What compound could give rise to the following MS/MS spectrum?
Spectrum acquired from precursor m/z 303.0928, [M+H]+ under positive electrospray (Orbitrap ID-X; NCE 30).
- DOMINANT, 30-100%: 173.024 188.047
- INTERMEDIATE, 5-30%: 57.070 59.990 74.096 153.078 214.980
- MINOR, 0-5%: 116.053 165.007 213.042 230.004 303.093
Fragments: 188.047 C8H11ClNO2+, 173.024 C7H8ClNO2+, 74.096 C4H12N+, 59.990 CH2NS+, 57.070 C4H9+
Formula: C13H19ClN2O2S
Groups: methoxy, aniline nitrogen, benzene ring, aryl chloride
Smiles: c1(OC)cc(Cl)c(OC)cc1NC(=S)NCC(C)C
Name: 1-(4-chloro-2,5-dimethoxyphenyl)-3-(2-methylpropyl)thiourea
